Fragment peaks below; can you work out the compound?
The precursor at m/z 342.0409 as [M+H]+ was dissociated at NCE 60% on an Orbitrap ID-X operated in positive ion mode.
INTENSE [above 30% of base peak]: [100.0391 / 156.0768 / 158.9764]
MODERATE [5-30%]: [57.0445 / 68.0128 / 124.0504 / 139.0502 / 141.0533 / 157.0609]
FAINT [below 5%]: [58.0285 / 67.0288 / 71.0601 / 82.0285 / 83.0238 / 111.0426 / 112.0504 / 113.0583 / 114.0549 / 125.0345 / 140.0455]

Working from [M+H]+: M = 342.0409 - 1.0073 = 341.0336 Da.
How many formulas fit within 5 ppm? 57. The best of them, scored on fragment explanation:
C14H13Cl2N3O3 +0.7 ppm, 100%
C9H10ClF2N5O5 -0.7 ppm, 100%
C13H13ClN3O4P +1.2 ppm, 100%
Candidate C14H13Cl2N3O3 preferred (+0.7 ppm, RDBE 9); candidates such as C9H10ClF2N5O5 achieve the same coverage only with more heteroatom kinds.
The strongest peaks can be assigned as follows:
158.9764 C7H5Cl2+, loss of C7H9N3O3
156.0768 C6H10N3O2+, loss of C8H4Cl2O
141.0533 C5H7N3O2+, loss of C9H7Cl2O
140.0455 C5H6N3O2+, loss of C9H8Cl2O
139.0502 C6H7N2O2+, loss of C8H7Cl2NO
124.0504 C5H6N3O+, loss of C9H8Cl2O2
Cleavage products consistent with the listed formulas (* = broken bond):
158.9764 *Cc1c(Cl)cccc1Cl
156.0768 *Nc1nc(OC)cc(OC)n1
139.0502 *c1nc(OC)cc(OC)n1
The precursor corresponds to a C14H13Cl2N3O3 species with structure COc1cc(OC)nc(NC(=O)Cc2c(Cl)cccc2Cl)n1.
